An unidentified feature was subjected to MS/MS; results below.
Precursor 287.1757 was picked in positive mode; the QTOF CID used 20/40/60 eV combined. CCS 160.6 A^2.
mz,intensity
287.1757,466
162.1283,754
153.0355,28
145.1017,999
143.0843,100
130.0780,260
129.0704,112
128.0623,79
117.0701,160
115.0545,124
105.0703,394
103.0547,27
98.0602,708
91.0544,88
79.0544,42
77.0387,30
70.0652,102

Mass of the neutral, [M+H]+ basis: 287.1757 - 1.0073 = 286.1684 Da
10 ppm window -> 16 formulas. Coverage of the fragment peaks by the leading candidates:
C17H22N2O2 +1.0 ppm, 97%
C7H20F2N8O2 +2.4 ppm, 64%
C10H19FN8O +6.4 ppm, 91%
C15H21F3N2 +9.6 ppm, 71%
Consensus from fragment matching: C17H22N2O2 (+1.0 ppm error, RDBE 8).
Given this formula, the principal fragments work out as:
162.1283 C11H16N+, loss of C6H7NO2
145.1017 C11H13+, loss of C6H10N2O2
130.0780 C10H10+, loss of C7H13N2O2
129.0704 C10H9+, loss of C7H14N2O2
117.0701 C9H9+, loss of C8H14N2O2
115.0545 C9H7+, loss of C8H16N2O2
105.0703 C8H9+, loss of C9H14N2O2
98.0602 C5H8NO+, loss of C12H15NO
70.0652 C4H8N+, loss of C13H15NO2; pyrrolinium (proline/pyrrolidine immonium)
Substructures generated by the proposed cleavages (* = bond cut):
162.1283 *N1CCCC1c1ccc(C)cc1
145.1017 *CCCC(*)c1ccc(C)cc1
130.0780 *CCC(*)c1ccc(C)cc1
129.0704 *CCC(*)c1ccc(C)cc1
Pretty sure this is C1CC(=O)NC(C(=O)N2CCCC2c2ccc(C)cc2)C1 - formula checks out as C17H22N2O2.
